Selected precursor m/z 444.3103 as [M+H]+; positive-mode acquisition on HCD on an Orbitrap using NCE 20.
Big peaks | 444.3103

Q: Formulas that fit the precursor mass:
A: C27H41NO4 (-1.2 ppm), C22H44F3NO2S (-3.3 ppm), C25H40F3NO2 (+4.3 ppm); 19 CHNOPSFCl formulas within 5 ppm
Q: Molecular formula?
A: C27H41NO4
Q: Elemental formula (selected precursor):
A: C27H42NO4+
